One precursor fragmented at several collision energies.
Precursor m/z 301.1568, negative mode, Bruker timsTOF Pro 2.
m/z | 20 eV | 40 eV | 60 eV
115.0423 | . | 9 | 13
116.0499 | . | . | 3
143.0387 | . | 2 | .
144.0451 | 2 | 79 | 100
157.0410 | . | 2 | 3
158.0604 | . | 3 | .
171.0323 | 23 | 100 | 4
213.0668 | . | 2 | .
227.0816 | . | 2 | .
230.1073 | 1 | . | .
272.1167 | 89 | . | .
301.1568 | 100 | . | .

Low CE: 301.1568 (C17H21N2O3-) most intense. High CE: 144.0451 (C9H6NO-) most intense.
{"adduct": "[M-H]-", "formula": "C17H22N2O3", "smiles": "C1COC(C)CN1C(=O)Cc1c[nH]c2cccc(OCC)c12"}
